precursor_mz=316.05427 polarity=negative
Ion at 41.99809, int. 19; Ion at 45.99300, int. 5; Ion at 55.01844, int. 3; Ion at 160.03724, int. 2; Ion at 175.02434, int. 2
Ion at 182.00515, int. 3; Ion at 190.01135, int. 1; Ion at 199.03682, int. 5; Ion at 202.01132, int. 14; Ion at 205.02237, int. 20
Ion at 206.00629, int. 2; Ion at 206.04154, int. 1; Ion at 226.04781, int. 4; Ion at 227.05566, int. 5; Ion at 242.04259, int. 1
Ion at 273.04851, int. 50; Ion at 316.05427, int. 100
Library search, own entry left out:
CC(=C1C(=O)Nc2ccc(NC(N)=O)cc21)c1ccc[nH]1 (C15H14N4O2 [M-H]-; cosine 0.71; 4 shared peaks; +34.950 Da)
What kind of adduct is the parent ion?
[M-H]-
What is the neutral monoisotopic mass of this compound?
317.0623
Possible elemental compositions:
C16H13FNO3P (-0.5 ppm), C8H9F2N9OS (-1.1 ppm), C10H7N9O4 (-1.7 ppm), C12H10F3N3O4 (-2.5 ppm); 33 CHNOPSFCl formulas within 5 ppm
What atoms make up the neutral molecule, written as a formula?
C12H10F3N3O4
MS2 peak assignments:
273.04851 C11H8F3N2O3-; 227.05566 C11H8F3NO-; 226.04781 C11H7F3NO-; 55.01844 C3H3O-; 45.99300 NO2-; 41.99809 CNO-
Determine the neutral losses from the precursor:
CHNO (isocyanic acid) to 273.04851
Enter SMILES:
CC1(C)NC(=O)N(c2ccc([N+](=O)[O-])c(C(F)(F)F)c2)C1=O
Which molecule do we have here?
nilutamide
MS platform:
Orbitrap ID-X
Energy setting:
merged NCE 20/45/60
